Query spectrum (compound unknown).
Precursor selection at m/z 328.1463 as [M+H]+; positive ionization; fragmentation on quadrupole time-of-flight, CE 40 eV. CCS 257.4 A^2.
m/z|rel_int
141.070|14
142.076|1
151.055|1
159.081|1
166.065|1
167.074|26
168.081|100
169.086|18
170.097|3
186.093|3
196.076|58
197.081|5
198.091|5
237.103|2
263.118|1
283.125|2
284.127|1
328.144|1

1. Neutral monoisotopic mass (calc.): 327.1383
2. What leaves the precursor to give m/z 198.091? C5H7FN2O
3. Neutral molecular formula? C18H18FN3O2
4. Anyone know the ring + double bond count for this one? 11
5. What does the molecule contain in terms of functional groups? amide; benzene ring; pyridine; pyrrolidine
6. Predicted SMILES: Cc1cccc(-c2cncc(C(=O)N3CC(F)CC3C(N)=O)c2)c1
7. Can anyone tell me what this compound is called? (2S,4R)-4-fluoro-1-[5-(3-methylphenyl)pyridine-3-carbonyl]pyrrolidine-2-carboxamide
